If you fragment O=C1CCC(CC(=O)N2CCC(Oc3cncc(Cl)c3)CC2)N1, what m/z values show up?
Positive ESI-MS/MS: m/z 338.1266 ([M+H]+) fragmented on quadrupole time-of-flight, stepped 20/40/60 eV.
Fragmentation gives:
(338.127, 999) C16H21ClN3O3+
(255.090, 28) C12H16ClN2O2+
(213.080, 29) C10H14ClN2O+
(209.129, 287) C11H17N2O2+
(130.006, 568) C5H5ClNO+
(126.092, 123) C7H12NO+
(94.029, 51) C5H4NO+
(84.082, 96) C5H10N+
(84.045, 87) C4H6NO+
CCS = 170.8
